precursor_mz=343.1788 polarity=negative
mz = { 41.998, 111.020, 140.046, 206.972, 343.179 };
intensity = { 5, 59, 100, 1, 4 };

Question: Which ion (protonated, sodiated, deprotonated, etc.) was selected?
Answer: [M-H]-
Question: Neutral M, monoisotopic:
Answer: 344.1848
Question: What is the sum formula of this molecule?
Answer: C18H24N4O3
Question: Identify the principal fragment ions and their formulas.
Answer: 140.046 C5H6N3O2-; 111.020 C4H3N2O2-; 41.998 CNO-
Question: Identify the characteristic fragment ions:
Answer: 41.998 = cyanate
Question: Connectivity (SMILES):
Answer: CCc1ccc(C(NC(=O)N2CC3(C2)NC(=O)NC3=O)C(C)C)cc1
Question: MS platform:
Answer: Orbitrap ID-X
Question: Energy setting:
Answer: NCE 20/30/60 merged
